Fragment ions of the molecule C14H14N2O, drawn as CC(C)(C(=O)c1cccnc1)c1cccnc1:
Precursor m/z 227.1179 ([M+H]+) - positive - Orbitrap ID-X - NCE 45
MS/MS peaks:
{"mz": [79.042, 93.057, 106.065, 120.081, 121.089],
 "intensity": [2.8, 3.6, 36.4, 32.7, 100.0],
 "annotation": ["C5H5N+", "", "C7H8N+", "C8H10N+", "C8H11N+"]}
